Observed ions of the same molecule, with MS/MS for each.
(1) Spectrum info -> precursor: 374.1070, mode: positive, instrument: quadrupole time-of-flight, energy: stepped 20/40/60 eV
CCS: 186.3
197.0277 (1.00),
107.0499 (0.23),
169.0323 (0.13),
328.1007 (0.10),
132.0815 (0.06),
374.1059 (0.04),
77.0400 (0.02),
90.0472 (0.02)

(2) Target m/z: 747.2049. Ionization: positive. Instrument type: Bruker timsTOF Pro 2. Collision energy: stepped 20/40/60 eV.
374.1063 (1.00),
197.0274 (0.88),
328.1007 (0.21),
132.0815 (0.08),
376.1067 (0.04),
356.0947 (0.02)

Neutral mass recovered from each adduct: 373.0997 from 374.1070 as [M+H]+, 373.0988 from 747.2049 as [2M+H]+.
FORMULA: C19H19NO5S
FRAGMENTS: from the [M+H]+ precursor, 328.1007 C18H18NO3S+; 197.0277 C9H9O3S+; 169.0323 C8H9O2S+; 132.0815 C9H10N+
SMILES: Cc1ccc(S(C)(=O)=O)cc1C(=O)N1Cc2ccccc2CC1C(=O)O
